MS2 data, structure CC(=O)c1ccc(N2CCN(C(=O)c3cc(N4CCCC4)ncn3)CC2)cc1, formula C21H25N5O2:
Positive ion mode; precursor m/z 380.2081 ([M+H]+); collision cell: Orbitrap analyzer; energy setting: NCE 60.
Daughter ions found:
| m/z (Th) | RelativeIntensity |
| :-: | :-: |
| 121.0758 | 100 |
| 219.1241 | 59 |
| 175.0978 | 13 |
| 108.0442 | 7 |
| 215.1292 | 5 |
| 337.1660 | 4 |
| 362.1974 | 3 |
| 245.1398 | 2 |
